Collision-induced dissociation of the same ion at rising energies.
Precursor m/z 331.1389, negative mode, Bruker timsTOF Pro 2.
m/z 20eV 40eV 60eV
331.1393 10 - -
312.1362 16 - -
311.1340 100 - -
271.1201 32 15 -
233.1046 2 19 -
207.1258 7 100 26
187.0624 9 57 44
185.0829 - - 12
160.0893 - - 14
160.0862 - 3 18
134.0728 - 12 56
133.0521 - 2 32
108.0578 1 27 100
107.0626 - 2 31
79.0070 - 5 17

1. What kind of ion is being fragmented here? [M-H]-
2. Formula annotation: C14H19F3N4O2
3. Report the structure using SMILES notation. Cc1nccc(NC2COCCC2NC(=O)CCC(F)(F)F)n1
